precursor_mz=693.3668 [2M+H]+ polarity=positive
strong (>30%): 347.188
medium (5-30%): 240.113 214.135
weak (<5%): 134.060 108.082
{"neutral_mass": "346.1794", "formula": "C21H22N4O", "fragments": "347.188 C21H23N4O+; 240.113 C14H14N3O+; 214.135 C13H16N3+", "rdbe": "13", "smiles": "O=C(Nc1cccc(-c2cn3c(n2)CCCC3)c1)c1cc[nH]c1C1CC1", "instrument": "Bruker timsTOF Pro 2", "collision_energy": "60 eV", "ccs": "263.5"}
